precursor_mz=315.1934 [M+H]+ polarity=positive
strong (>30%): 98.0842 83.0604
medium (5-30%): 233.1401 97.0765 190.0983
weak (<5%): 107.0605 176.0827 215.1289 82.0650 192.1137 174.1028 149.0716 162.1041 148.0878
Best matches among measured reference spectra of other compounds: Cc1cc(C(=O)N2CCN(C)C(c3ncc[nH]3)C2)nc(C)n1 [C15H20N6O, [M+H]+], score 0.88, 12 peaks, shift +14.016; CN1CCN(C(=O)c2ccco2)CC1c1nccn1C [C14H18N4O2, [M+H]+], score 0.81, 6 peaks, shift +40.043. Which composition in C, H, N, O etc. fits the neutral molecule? C16H22N6O. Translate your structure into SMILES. Cc1cc(C(=O)N2CCN(C)C(c3nccn3C)C2)nc(C)n1. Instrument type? Bruker timsTOF Pro 2. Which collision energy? 40 eV. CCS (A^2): 172.7.
